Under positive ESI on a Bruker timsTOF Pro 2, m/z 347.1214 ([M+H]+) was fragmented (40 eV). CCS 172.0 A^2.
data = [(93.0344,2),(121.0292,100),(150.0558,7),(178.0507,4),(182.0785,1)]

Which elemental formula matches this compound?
C18H16F2N2O3
2D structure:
NC(=O)COc1ccccc1C(=O)N1CCCc2c(F)ccc(F)c21
